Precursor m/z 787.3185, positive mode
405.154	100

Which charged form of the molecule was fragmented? [2M+Na]+. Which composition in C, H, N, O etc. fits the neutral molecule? C20H22N4O4. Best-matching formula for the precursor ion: C40H44N8NaO8+. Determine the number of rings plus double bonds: 12. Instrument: Bruker timsTOF Pro 2. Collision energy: 40 eV. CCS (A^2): 280.0.
